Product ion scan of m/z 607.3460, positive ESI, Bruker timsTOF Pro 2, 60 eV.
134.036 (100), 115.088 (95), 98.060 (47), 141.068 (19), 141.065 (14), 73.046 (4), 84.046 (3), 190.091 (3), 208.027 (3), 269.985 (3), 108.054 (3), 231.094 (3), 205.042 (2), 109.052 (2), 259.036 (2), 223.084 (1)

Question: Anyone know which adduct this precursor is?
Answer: [2M+H]+
Question: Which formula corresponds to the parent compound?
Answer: C15H21N5O2
Question: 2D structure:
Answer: CC(C)(C)n1cc(C#N)cc1NC(=O)NCC1CCC(=O)N1
